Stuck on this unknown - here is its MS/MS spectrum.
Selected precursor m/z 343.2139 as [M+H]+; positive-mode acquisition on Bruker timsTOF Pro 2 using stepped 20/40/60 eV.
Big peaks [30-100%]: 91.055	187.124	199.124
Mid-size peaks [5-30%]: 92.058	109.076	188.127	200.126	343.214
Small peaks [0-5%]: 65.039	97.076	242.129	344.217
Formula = C19H26N4O2
Smiles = Cc1nn(Cc2ccccc2)c(C)c1CNC(=O)NCC1(O)CCC1
